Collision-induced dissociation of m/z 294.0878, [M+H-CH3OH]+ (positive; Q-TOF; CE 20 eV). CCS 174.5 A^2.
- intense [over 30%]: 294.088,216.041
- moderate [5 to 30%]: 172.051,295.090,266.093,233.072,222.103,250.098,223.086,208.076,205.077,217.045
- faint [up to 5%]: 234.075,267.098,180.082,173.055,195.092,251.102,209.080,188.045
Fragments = 266.093 C15H12N3O2+; 250.098 C15H12N3O+; 216.041 C10H6N3O3+; 208.076 C14H10NO+; 172.051 C9H6N3O+
Neutral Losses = CO (carbon monoxide) to 266.093; C6H6 (benzene) to 216.041
Formula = C17H15N3O4
Rdbe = 12
Smiles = c1(-c2noc(=O)[nH]2)cccc(NC(=O)C(OC)c2ccccc2)c1
